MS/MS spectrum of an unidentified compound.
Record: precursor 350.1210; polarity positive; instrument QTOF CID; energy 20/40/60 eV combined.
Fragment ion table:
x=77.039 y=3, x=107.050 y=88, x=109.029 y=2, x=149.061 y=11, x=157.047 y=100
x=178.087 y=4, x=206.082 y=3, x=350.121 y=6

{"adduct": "[M+H]+", "fragments": "157.047 C8H7F2O+", "formula": "C18H17F2NO4", "rdbe": "10", "smiles": "CC1Oc2ccccc2OC1C(=O)NCc1ccc(OC(F)F)cc1"}
